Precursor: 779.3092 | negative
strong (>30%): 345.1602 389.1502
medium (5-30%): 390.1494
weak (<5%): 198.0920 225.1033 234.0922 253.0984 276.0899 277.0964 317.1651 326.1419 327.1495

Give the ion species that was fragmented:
[2M-H]-
exact_mass_neutral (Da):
390.1580
So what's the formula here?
C23H22N2O4
Which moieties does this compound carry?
carboxylic acid, amide, benzene ring, piperidine
2D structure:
Cc1ccc(-c2cnc(-c3ccccc3C(=O)N3CCC(C(=O)O)CC3)o2)cc1
What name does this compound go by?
1-{2-[5-(4-methylphenyl)-1,3-oxazol-2-yl]benzoyl}piperidine-4-carboxylic acid
Instrument:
Bruker timsTOF Pro 2
Which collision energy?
60 eV
Collision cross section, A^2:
261.0
